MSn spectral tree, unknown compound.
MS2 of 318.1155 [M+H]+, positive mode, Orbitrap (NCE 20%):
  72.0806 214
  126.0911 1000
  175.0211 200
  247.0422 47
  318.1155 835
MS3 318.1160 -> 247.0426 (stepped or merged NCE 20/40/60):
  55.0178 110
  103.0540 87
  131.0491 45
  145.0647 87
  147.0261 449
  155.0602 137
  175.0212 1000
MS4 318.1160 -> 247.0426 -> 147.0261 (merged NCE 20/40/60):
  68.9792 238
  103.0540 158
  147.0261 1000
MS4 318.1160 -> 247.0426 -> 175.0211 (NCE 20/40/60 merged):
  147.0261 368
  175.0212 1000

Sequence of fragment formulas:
C17H20NO3S+ -(C4H9N)-> C13H11O3S+ -(C4H4O3)-> C9H7S+
C17H20NO3S+ -(C4H9N)-> C13H11O3S+ -(C3H4O2)-> C10H7OS+
Formula	C17H19NO3S
Smiles	O=C(CCS(=O)(=O)c1ccc2ccccc2c1)N1CCCC1
